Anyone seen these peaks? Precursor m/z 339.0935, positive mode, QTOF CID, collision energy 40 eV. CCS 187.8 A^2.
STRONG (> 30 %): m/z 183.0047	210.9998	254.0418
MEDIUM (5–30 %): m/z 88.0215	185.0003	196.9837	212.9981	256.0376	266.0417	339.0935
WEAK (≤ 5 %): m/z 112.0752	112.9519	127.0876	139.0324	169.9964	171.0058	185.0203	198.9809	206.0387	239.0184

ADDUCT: [M+H]+
NEUTRAL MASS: 338.0871
PRECURSOR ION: C14H19N4O2S2+
FORMULA: C14H18N4O2S2
GROUPS: amide, lactam, aniline nitrogen, thiophene, thiazole
SMILES: CCN1CCC(NC(=O)c2cc3sc(N(C)C)nc3s2)C1=O
